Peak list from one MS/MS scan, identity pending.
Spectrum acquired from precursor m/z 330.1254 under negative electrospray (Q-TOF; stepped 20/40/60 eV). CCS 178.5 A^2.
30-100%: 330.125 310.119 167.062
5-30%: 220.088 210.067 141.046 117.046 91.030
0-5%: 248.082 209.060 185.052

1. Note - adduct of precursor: [M-H]-
2. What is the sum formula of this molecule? C17H18FN3O3
3. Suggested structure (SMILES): O=C(NCC1COCCO1)c1cccnc1Nc1ccccc1F
